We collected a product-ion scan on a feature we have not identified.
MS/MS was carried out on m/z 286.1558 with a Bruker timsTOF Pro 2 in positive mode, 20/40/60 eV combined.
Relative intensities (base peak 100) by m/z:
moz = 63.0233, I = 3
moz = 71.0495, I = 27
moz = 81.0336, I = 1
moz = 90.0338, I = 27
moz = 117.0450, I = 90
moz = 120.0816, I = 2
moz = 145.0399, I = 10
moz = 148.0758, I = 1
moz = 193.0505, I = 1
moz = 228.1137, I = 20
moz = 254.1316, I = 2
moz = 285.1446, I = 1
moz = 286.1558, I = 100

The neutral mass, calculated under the [M+H-H2O]+ assumption, is 286.1558 + 17.0033 = 303.1591 Da.
10 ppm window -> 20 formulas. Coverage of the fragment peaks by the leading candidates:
C16H21N3O3 +2.6 ppm, 99%
C14H26NO4P -2.8 ppm, 99%
C10H22N7O2P +6.0 ppm, 93%
C9H18FN9O2 +7.7 ppm, 93%
Result: C16H21N3O3 (+2.6 ppm, RDBE 8). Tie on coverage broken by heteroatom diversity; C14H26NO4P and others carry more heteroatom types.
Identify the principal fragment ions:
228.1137 C13H14N3O+, loss of C3H6O
145.0399 C8H5N2O+, loss of C8H15NO
117.0450 C7H5N2+, loss of C9H15NO2
90.0338 C6H4N+, loss of C10H16N2O2
71.0495 C4H7O+, loss of C12H13N3O
Annotation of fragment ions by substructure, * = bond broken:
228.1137 *CN(CC(*)(C)C)C(=O)c1ccc(C#N)c(C)n1
145.0399 *C(=O)c1ccc(C#N)c(C)n1
117.0450 *c1ccc(C#N)c(C)n1
90.0338 *c1ccc(*)c(C)n1
Taken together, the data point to COCC1CN(C(=O)c2ccc(C#N)c(C)n2)CC(C)(C)O1 (C16H21N3O3).
